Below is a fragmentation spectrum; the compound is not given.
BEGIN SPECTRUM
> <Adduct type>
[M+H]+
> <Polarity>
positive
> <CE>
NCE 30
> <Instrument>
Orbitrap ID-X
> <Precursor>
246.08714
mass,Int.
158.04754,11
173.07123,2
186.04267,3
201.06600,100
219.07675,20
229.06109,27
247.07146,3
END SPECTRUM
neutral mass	245.0800
precursor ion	C12H12N3O3+
fragments	229.06109 C12H9N2O3+; 201.06600 C11H9N2O2+; 186.04267 C10H6N2O2+; 158.04754 C9H6N2O+
neutral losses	H3N (ammonia) to 229.06109; CH3NO (formamide (or NH3 + CO)) to 201.06600
formula	C12H11N3O3
rdbe	9
class	Pyridines and derivatives / Bipyridines and oligopyridines
groups	amide; phenol; methoxy; pyridine
smiles	O=C(N)c1cc(OC)c(O)c(-c2ccccn2)n1
name	Dipyrimicin B
